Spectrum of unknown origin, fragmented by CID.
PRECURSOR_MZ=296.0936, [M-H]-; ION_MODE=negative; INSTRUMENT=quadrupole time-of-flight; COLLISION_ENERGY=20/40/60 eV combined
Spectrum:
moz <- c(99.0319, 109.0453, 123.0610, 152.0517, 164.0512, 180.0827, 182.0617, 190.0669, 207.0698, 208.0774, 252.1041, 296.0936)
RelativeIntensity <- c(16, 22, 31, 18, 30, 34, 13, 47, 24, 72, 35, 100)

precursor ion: C14H15FNO5-
neutral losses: CO2 (carbon dioxide) to 252.1041
formula: C14H16FNO5
rdbe: 7
smiles: O=C(O)CN(Cc1ccc(F)cc1)C(=O)C1COCCO1
